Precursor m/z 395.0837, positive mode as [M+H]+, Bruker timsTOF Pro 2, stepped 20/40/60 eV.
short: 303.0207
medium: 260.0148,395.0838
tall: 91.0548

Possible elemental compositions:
C12H14F3N6O4P (-0.5 ppm), C16H24ClO5PS (-1.6 ppm), C18H19ClN2O4S (+2.6 ppm), C12H20ClN6O3PS (+5.2 ppm); 209 CHNOPSFCl formulas within 10 ppm
What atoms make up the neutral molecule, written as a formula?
C18H19ClN2O4S
Fragment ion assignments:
303.0207 C11H12ClN2O4S+; 260.0148 C10H11ClNO3S+; 91.0548 C7H7+
Observed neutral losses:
C7H8 (toluene) to 303.0207
Connectivity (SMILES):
O=C(NCc1ccccc1)C1CN(S(=O)(=O)c2ccccc2Cl)CCO1
